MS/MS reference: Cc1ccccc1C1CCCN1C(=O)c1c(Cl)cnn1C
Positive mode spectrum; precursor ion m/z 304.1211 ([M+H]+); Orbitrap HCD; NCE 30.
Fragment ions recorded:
304.1221 9
212.0589 22
172.0274 6
145.1011 51
143.0006 100
119.0490 3
117.0696 2
105.0696 3
